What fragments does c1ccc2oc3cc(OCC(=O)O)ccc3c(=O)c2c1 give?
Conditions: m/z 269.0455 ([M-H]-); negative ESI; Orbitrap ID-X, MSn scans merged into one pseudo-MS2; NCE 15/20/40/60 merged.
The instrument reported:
Dominant [30-100%]	211.040 [C13H7O3-]
Intermediate [5-30%]	182.037 [C12H6O2-]	210.032 [C13H6O3-]
Minor [0-5%]	41.003 [C2HO-]	91.019	101.040	117.035	139.055	154.042	155.050	183.045 [C12H7O2-]
